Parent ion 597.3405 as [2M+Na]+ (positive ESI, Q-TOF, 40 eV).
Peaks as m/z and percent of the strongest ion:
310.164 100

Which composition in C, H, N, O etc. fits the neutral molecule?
C15H21N5O
